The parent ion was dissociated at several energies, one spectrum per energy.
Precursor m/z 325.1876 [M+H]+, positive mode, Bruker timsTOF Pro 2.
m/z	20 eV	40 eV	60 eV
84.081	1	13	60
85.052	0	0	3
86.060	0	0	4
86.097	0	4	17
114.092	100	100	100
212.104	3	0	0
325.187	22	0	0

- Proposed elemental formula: C15H24N4O4
- What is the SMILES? CCc1noc(COC2CN(C(=O)C3COCCN3CC)C2)n1
